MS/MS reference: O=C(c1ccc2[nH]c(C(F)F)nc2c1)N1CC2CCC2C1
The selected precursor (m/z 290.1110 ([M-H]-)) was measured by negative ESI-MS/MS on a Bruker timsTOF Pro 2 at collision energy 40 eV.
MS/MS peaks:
BIG PEAKS (over 30%): 127.0302, 242.0740, 262.0802, 270.1053, 290.1119 | MID-SIZE PEAKS (5 to 30%): 166.0348, 167.0428, 220.0518, 222.0681, 250.0988, 260.0640 | SMALL PEAKS (up to 5%): 146.0289, 147.0364, 194.0656, 248.0639
Ion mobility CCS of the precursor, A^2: 168.8
